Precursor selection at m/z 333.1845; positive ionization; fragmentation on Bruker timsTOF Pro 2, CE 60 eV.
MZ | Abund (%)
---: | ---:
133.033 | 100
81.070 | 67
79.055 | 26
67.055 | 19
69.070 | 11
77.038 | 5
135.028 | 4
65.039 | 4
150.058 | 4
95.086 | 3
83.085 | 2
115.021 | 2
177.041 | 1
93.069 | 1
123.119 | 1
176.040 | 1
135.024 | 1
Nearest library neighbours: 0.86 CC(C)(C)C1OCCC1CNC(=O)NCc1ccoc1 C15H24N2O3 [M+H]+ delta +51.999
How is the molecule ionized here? [M+H]+
Possible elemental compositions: C15H28N2O4S (+0.7 ppm), C12H26F2N2O6 (+4.0 ppm), C17H30Cl2N2 (-4.2 ppm), C16H29FN2S2 (+4.8 ppm); 32 CHNOPSFCl formulas within 10 ppm
What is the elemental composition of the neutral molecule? C15H28N2O4S
Fragmentation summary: 133.033 C5H9O2S+; 81.070 C6H9+; 79.055 C6H7+; 69.070 C5H9+; 67.055 C5H7+
To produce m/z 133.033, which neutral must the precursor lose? C10H20N2O2
Sum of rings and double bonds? 3
Functional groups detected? sulfone, alcohol, urea
Q: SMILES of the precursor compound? CC(CO)(NC(=O)NCC1CCS(=O)(=O)C1)C1CCCCC1
